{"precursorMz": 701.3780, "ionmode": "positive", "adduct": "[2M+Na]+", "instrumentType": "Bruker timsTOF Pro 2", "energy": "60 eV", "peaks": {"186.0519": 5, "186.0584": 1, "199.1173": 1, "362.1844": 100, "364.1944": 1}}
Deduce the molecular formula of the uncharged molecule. C20H25N3O2. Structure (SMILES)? COc1cccc(CNC(=O)N2CCN(c3ccccc3C)CC2)c1.
